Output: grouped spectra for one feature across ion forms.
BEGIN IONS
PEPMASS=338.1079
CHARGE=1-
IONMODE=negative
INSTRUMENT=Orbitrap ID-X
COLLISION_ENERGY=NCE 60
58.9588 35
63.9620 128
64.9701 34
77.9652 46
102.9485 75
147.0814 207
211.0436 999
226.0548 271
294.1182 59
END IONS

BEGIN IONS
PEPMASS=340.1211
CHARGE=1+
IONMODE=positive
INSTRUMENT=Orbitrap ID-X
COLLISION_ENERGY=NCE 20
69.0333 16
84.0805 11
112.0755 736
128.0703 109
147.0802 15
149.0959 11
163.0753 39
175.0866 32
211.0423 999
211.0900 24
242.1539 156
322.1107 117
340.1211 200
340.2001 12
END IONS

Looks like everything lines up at 339.1152 from 338.1079 as [M-H]-; 339.1138 from 340.1211 as [M+H]+ neutral.
Formula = C16H21NO5S
Fragments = from the [M-H]- precursor, 294.1182 C15H20NO3S-, 226.0548 C10H12NO3S-, 211.0436 C10H11O3S-, 147.0814 C10H11O-, 63.9620 O2S-
Smiles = CC1C(C(=O)O)CCN1S(=O)(=O)c1ccc2c(c1)CC(C)(C)O2
